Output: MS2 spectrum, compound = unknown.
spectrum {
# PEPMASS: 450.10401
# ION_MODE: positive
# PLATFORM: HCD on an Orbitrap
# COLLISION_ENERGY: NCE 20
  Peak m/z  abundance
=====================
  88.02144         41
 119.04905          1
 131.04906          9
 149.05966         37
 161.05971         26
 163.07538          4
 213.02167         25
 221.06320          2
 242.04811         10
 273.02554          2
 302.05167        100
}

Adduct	[M+H]+
Formula	C21H23NO6S2
Smiles	O=S(=O)(c1ccc2c(c1)OCCCO2)N1CCSC(c2ccc3c(c2)OCO3)CC1
